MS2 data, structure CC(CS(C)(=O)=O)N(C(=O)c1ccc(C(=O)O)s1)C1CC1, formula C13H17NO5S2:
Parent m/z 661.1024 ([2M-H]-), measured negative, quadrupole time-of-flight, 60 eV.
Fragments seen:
strong (> 30 %) | 78.9859,166.0328,286.0575
medium (5–30 %) | 82.9960,119.0164,124.9929,125.0055,202.0542,202.9844
